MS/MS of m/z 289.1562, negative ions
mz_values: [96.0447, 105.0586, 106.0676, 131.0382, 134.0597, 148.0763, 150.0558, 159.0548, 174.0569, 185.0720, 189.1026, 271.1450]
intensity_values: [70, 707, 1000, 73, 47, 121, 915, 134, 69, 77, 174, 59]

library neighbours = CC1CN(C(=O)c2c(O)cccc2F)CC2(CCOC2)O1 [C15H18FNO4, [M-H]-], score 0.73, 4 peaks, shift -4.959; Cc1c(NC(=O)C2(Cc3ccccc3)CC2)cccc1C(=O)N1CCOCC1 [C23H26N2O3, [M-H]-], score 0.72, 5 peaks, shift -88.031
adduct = [M-H]-
candidate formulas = C9H22N8OS (-0.9 ppm), C16H22N2O3 (+1.5 ppm), C13H23FN2O4 (-2.4 ppm); 14 CHNOPSFCl formulas within 10 ppm
formula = C16H22N2O3
precursor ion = C16H21N2O3-
groups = amide, benzene ring, morpholine
smiles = C1(C)CN(C(=O)c2ccc(C)c(NC(C)=O)c2)CC(C)O1
instrument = Bruker timsTOF Pro 2
collision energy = 60 eV
ccs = 171.9
